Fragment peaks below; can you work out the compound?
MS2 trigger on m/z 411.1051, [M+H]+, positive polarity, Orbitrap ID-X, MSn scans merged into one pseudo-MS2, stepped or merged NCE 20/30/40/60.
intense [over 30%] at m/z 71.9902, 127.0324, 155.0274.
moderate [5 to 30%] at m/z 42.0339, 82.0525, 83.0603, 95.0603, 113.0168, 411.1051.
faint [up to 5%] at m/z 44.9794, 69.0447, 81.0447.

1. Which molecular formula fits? C21H19ClN4OS
2. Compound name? 2-[5-(4-chlorophenyl)-3-phenyl-4,5-dihydro-1H-pyrazol-1-yl]-2-oxoethyl 1-methyl-1H-imidazol-2-yl sulfide
3. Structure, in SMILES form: Cn1ccnc1SCC(=O)N1N=C(c2ccccc2)CC1c1ccc(Cl)cc1
